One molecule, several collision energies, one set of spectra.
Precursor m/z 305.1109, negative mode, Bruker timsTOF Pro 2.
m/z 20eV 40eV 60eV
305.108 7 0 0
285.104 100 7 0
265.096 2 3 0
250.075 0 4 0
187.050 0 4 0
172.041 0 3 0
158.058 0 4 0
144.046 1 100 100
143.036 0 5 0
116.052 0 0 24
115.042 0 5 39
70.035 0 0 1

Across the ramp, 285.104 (C16H14FN2O2-) is the base peak at the low end and 144.046 (C9H6NO-) at the high end.
ADDUCT	[M-H]-
FORMULA	C16H16F2N2O2
SMILES	CC1CCC(F)(F)CN1C(=O)c1cc2ccccc2c(=O)[nH]1
NAME	3-(5,5-difluoro-2-methylpiperidine-1-carbonyl)-1,2-dihydroisoquinolin-1-one
